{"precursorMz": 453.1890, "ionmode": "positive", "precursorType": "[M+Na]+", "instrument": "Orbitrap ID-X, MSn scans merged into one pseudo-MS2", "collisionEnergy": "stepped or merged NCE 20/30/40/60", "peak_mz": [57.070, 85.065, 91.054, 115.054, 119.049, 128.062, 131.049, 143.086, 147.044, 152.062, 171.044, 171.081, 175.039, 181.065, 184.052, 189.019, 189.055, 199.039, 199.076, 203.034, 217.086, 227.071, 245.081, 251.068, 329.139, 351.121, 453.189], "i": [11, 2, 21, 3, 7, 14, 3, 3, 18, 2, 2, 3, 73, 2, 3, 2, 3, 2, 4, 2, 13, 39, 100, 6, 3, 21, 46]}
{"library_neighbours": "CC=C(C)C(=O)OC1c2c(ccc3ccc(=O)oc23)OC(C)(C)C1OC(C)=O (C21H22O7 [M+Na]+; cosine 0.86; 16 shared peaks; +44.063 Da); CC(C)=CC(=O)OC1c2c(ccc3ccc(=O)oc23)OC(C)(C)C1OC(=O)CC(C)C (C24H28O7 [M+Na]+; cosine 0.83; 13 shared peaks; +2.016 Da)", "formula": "C24H30O7", "class": "Coumarins and derivatives / Pyranocoumarins", "np_class": "Shikimates and Phenylpropanoids; Coumarins; Pyranocoumarins", "smiles": "CC(C)CC(=O)OC1c2c(ccc3ccc(=O)oc23)OC(C)(C)C1OC(=O)CC(C)C", "reported_from": "Glehnia littoralis"}
